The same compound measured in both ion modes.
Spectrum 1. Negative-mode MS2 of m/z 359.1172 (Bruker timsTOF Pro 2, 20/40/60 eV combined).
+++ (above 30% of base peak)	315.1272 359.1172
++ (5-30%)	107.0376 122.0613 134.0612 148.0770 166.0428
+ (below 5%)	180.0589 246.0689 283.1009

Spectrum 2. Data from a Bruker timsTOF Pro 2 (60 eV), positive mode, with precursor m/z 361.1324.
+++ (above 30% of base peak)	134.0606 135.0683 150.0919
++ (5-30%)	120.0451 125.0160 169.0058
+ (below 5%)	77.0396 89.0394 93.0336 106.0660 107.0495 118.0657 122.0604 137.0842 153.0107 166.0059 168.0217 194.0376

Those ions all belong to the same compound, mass 360.1245 from 359.1172 as [M-H]-; 360.1251 from 361.1324 as [M+H]+.
{"formula": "C19H21ClN2O3", "fragments": "from the [M+H]+ precursor, 169.0058 C8H6ClO2+; 150.0919 C9H12NO+; 134.0606 C8H8NO+; 125.0160 C7H6Cl+; 120.0451 C7H6NO+", "smiles": "COc1ccccc1N1CCN(Cc2c(Cl)cccc2C(=O)O)CC1"}
